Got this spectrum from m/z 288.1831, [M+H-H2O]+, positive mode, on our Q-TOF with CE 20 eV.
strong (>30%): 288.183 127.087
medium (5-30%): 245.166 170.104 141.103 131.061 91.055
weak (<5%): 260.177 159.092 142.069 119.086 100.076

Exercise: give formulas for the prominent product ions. 141.103 C7H13N2O+; 127.087 C6H11N2O+; 91.055 C7H7+. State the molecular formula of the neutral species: C15H23N5O2. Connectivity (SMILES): CN(C)c1nc(O)cc(C(=O)N2CCC3(CCCNC3)C2)n1.
